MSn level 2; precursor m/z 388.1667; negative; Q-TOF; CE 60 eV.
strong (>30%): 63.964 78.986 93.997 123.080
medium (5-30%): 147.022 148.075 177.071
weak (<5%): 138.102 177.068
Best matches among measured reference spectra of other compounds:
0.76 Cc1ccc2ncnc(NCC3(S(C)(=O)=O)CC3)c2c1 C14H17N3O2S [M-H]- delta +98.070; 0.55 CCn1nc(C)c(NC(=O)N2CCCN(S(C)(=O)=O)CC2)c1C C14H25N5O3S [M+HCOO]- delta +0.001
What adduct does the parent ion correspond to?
[M+HCOO]-
What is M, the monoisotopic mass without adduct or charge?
343.1678
Elemental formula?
C14H25N5O3S
DBE:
5
Compound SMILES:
CC(C)c1nn(C)cc1NC(=O)NC1CCN(S(C)(=O)=O)CC1
What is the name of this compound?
1-(1-methanesulfonylpiperidin-4-yl)-3-[1-methyl-3-(propan-2-yl)-1H-pyrazol-4-yl]urea
